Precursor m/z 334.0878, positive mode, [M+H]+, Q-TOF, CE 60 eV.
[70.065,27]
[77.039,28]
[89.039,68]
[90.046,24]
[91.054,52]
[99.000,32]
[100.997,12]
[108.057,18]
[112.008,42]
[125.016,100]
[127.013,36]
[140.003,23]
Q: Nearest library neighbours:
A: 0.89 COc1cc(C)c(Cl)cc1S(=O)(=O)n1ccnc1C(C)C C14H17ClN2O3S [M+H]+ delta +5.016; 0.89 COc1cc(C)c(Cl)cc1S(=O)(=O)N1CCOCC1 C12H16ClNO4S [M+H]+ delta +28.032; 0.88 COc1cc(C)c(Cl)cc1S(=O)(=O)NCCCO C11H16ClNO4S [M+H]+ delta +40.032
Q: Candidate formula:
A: C14H20ClNO4S
Q: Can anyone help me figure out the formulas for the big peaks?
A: 125.016 C7H6Cl+, 91.054 C7H7+, 89.039 C7H5+, 77.039 C6H5+, 70.065 C4H8N+
Q: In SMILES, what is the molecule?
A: COc1cc(C)c(Cl)cc1S(=O)(=O)N1CC(C)OC(C)C1
